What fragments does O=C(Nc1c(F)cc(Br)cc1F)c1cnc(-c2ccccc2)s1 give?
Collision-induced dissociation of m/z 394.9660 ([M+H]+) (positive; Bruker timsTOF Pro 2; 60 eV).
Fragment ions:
ion at 162.038, 100
ion at 121.011, 51
ion at 104.051, 46
ion at 205.943, 19
ion at 134.020, 9
ion at 77.039, 9
ion at 160.022, 8
ion at 161.030, 5
ion at 91.055, 3
ion at 133.011, 2
ion at 160.032, 2
ion at 117.060, 2
CCS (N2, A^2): 181.2
